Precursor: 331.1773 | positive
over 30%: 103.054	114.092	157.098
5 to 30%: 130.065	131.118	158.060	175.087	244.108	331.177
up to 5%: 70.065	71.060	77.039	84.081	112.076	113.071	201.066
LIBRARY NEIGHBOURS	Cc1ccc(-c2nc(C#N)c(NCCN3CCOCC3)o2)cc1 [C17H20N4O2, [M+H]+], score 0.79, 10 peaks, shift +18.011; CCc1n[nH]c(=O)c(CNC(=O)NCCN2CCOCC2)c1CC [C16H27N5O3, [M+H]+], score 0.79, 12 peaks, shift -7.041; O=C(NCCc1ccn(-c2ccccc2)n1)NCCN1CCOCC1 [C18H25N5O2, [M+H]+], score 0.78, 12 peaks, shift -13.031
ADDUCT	[M+H]+
FORMULA	C17H22N4O3
DIAGNOSTIC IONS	77.039 = phenyl
RDBE	9
SMILES	O=C(NCCN1CCOCC1)NCc1coc(-c2ccccc2)n1
INSTRUMENT	Bruker timsTOF Pro 2
COLLISION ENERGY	stepped 20/40/60 eV
CCS	180.0
